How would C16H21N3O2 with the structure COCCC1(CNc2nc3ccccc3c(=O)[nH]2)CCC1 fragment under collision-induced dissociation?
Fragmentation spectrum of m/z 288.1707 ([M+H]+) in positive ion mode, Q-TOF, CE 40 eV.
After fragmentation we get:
30-100%:
95.0857 [C7H11+], 145.0402 [C8H5N2O+], 162.0669 [C8H8N3O+]
5-30%:
67.0544 [C5H7+], 93.0699 [C7H9+], 132.0446, 174.0670 [C9H8N3O+], 228.1139 [C13H14N3O+]
0-5%:
77.0383 [C6H5+], 90.0337, 91.0538 [C7H7+], 117.0448 [C7H5N2+], 256.1432 [C15H18N3O+]
Collision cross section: 165.1
